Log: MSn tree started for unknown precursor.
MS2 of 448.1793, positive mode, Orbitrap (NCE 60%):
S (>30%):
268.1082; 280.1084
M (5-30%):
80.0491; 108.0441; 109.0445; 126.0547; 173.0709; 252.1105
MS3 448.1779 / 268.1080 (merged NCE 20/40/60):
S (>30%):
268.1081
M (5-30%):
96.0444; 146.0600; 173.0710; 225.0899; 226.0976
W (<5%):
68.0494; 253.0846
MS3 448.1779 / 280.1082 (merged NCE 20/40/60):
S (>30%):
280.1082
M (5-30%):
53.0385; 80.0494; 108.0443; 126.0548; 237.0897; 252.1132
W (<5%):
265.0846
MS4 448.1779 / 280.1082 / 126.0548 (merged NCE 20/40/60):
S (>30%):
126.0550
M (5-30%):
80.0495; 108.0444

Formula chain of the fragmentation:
C24H23FN5O3+, minus C9H9FN2O gives C15H14N3O2+
C24H23FN5O3+, minus C8H9FN2O gives C16H14N3O2+
How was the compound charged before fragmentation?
[M+H]+
Neutral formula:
C24H22FN5O3
Deduced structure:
COc1ccc(-c2cc3nc4c(c(=O)n3[nH]2)CN(C(=O)NCc2cccc(F)c2)CC4)cc1
